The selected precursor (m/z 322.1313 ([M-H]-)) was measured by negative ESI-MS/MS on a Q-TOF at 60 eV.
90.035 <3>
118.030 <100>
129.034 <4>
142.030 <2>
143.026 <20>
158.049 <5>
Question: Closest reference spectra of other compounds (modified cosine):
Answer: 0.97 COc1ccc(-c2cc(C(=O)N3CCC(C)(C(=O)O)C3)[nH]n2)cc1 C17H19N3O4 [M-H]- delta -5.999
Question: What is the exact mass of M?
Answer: 323.1382
Question: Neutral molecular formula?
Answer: C17H17N5O2
Question: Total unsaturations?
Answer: 12
Question: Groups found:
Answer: amide, methoxy, benzene ring, pyrazole
Question: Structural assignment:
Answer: COc1ccc(-c2cc(C(=O)NC(C)c3cnccn3)[nH]n2)cc1
